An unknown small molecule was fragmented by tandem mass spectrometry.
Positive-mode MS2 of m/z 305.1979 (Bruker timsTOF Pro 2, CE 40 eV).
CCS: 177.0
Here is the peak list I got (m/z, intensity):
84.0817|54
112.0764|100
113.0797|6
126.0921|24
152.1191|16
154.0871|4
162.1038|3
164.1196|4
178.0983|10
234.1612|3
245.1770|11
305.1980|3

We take [M+H]+, so the intact neutral weighs 305.1979 - 1.0073 = 304.1906 Da.
Note: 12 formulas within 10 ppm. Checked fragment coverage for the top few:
C13H25FN4O3 -1.5 ppm, 98%
C16H24N4O2 +2.3 ppm, 98%
C14H29N2O3P -3.1 ppm, 98%
C15H29ClN2O2 -3.7 ppm, 96%
Tie-break: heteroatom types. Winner C16H24N4O2 (+2.3 ppm, RDBE 7); runner-up C13H25FN4O3 needs more element kinds.
With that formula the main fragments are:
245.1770 C14H21N4+, loss of C2H4O2
152.1191 C8H14N3+, loss of C8H11NO2
126.0921 C7H12NO+, loss of C9H13N3O
112.0764 C6H10NO+, loss of C10H15N3O
84.0817 C5H10N+, loss of C11H15N3O2; tetrahydropyridinium (piperidine type)
Name: 1-acetyl-N-(2-tert-butylpyrimidin-5-yl)piperidine-3-carboxamide; Formula: C16H24N4O2; SMILES: CC(=O)N1CCCC(C(=O)Nc2cnc(C(C)(C)C)nc2)C1
